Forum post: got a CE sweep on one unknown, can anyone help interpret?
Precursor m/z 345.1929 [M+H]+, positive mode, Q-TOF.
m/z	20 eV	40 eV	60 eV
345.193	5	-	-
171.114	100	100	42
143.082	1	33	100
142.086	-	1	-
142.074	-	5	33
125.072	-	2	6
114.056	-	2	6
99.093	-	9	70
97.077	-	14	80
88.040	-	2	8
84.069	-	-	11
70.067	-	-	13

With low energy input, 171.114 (C8H15N2O2+) is the prominent product ion; with high energy input, 143.082 (C6H11N2O2+) is.
Q: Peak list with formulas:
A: 171.114 C8H15N2O2+, 143.082 C6H11N2O2+, 142.074 C6H10N2O2+, 99.093 C5H11N2+, 97.077 C5H9N2+, 84.069 C4H8N2+, 70.067 C4H8N+
Q: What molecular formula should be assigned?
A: C18H24N4O3
Q: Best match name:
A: ethyl 4-({5-[(2-methylphenyl)methyl]-1,3,4-oxadiazol-2-yl}methyl)piperazine-1-carboxylate
Q: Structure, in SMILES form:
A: CCOC(=O)N1CCN(Cc2nnc(Cc3ccccc3C)o2)CC1
